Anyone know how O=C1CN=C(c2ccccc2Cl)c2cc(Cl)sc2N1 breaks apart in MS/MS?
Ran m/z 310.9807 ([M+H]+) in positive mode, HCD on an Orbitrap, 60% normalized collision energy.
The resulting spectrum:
#1 110.006;10 (C5H4NS+)
#2 118.971;68 (C4H4ClS+)
#3 125.015;20 (C7H6Cl+)
#4 138.010;13 (C7H5ClN+)
#5 143.966;6 (C5H3ClNS+)
#6 145.982;100 (C5H5ClNS+)
#7 168.068;13
#8 170.978;8 (C6H4ClN2S+)
#9 185.029;7 (C11H7NS+)
#10 203.037;36
#11 211.032;20 (C12H7N2S+)
#12 212.040;13 (C12H8N2S+)
#13 213.022;8
#14 213.048;29 (C12H9N2S+)
#15 215.037;11
#16 219.998;13 (C11H7ClNS+)
#17 234.001;67 (C11H7ClN2S+)
#18 247.009;48 (C12H8ClN2S+)
#19 248.017;37 (C12H9ClN2S+)
#20 282.986;9 (C12H9Cl2N2S+)
